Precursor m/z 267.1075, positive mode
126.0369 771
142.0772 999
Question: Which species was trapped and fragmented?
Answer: [M+H]+
Question: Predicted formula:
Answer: C12H15FN4S
Question: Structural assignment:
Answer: CCc1ncnc(NCc2sc(C)nc2C)c1F
Question: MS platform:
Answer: Orbitrap ID-X
Question: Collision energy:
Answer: NCE 30%
